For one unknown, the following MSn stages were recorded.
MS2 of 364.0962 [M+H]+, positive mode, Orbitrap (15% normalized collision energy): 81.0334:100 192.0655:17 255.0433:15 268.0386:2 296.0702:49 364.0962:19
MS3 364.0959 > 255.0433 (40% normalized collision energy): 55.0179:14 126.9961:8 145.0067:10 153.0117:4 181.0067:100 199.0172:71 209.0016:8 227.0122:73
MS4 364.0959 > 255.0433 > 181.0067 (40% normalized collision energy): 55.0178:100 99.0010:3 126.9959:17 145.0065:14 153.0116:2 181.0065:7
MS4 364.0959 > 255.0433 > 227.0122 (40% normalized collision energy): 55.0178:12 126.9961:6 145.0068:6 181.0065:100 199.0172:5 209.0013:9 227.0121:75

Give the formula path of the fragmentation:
C16H18N3O5S+ -(C6H7NO)-> C10H11N2O4S+ -(C3H6O2)-> C7H5N2O2S+
C16H18N3O5S+ -(C6H7NO)-> C10H11N2O4S+ -(C2H4)-> C8H7N2O4S+
{"formula": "C16H17N3O5S", "smiles": "CCOC(=O)c1csc(NC(=O)C2CC(=O)N(Cc3ccco3)C2)n1"}
